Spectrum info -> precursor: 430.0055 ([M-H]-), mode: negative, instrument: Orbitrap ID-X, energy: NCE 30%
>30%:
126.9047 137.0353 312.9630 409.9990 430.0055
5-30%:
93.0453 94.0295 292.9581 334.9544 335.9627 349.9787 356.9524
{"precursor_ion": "C15H14FIN3O3-", "fragments": "409.9990 C15H13IN3O3-, 349.9787 C13H9IN3O-, 335.9627 C12H7IN3O-, 312.9630 C11H7FIN2-, 292.9581 C11H6IN2-, 126.9047 I-, 93.0453 C5H5N2-", "neutral_losses": "FH (hydrogen fluoride) to 409.9990", "diagnostic_ions": "126.9047 = iodide", "formula": "C15H15FIN3O3", "rdbe": "9", "groups": "amide; alcohol; aniline nitrogen; benzene ring; pyridine; aryl fluoride", "name": "Pimasertib", "smiles": "O=C(NCC(O)CO)c1ccncc1Nc1ccc(I)cc1F"}
